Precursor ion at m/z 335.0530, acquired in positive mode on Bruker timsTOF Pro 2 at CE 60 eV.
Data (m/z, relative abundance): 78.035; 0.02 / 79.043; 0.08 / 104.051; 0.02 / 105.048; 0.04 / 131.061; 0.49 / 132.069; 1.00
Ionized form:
[M+H]+
MolecularFormula:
C15H14N2O3S2
In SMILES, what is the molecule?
CS(=O)(=O)c1ccc(S(=O)Cc2cn3ccccc3n2)cc1
